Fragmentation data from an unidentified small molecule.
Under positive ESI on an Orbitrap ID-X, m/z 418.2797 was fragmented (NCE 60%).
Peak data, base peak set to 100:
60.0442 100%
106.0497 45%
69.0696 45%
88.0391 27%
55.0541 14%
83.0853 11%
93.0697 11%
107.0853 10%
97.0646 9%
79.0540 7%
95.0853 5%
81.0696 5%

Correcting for [M+H]+, the parent compound comes out at 418.2797 - 1.0073 = 417.2724 Da.
Even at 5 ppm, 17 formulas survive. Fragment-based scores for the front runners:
C21H39NO7 -0.5 ppm, 100%
C16H36N9O2P -1.3 ppm, 84%
C22H40FNO3S +2.7 ppm, 100%
C22H35N5O3 -3.8 ppm, 100%
Candidates C21H39NO7 and C22H35N5O3 share identical fragment coverage; final call C21H39NO7 (-0.5 ppm, RDBE 3).
Interpretation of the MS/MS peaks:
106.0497 C3H8NO3+, loss of C18H32O4
93.0697 C7H9+, loss of C14H31NO7
88.0391 C3H6NO2+, loss of C18H34O5
83.0853 C6H11+, loss of C15H29NO7
69.0696 C5H9+, loss of C16H31NO7
60.0442 C2H6NO+, loss of C19H34O6
55.0541 C4H7+, loss of C17H33NO7
Chemical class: Organic acids and derivatives > Carboxylic acids and derivatives > Amino acids, peptides, and analogues
Hence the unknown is CC(C)CCCCC(CC(=O)NC(CO)C(=O)O)OC(=O)CC(O)CCC(C)C, corresponding to C21H39NO7.
